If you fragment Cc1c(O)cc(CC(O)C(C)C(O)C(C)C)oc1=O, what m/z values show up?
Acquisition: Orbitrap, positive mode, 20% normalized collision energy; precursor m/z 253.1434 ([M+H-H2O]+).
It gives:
> 30 %: 85.1009 / 95.0852 / 113.0958 / 141.0545 / 235.1332
5–30 %: 125.0230 / 153.0543 / 253.1435
